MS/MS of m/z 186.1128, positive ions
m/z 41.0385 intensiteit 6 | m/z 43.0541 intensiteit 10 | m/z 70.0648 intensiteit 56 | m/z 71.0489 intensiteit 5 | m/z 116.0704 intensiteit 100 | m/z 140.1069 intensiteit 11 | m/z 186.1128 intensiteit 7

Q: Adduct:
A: [M+H]+
Q: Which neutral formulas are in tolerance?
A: C9H15NO3 (+1.8 ppm)
Q: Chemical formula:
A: C9H15NO3
Q: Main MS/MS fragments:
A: 140.1069 C8H14NO+; 116.0704 C5H10NO2+; 70.0648 C4H8N+
Q: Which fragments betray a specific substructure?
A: 70.0648 = pyrrolinium (proline/pyrrolidine immonium)
Q: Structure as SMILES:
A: C1CCC(C(=O)O)N1C(=O)C(C)C
Q: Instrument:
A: Orbitrap ID-X
Q: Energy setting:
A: 20% (normalized)
